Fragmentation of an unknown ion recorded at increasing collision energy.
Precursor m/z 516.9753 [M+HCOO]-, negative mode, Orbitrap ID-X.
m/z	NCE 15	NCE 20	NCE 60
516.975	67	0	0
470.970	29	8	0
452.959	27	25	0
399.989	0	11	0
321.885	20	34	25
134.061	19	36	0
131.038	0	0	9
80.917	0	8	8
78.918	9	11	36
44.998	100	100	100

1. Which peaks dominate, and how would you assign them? 470.970 C21H17Br2N2O-, 452.959 C21H15Br2N2-, 321.885 C12H6Br2N-, 134.061 C8H8NO-, 78.918 Br-
2. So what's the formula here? C21H18Br2N2O
3. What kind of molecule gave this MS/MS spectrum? Benzene and substituted derivatives / Biphenyls and derivatives
4. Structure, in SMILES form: OC(CNc1ccccc1)Cn1c2ccc(Br)cc2c2cc(Br)ccc21
5. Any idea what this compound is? P7C3
